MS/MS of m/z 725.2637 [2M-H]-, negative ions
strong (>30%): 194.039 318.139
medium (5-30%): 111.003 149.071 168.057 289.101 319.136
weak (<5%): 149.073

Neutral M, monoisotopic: 363.1350
What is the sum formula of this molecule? C18H22ClN3O3
Write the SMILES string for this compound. CCC(NC(=O)Cc1c(C)nn(C)c1C)(C(=O)O)c1ccc(Cl)cc1
MS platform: Bruker timsTOF Pro 2
Collision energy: 60 eV
Collision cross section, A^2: 263.5
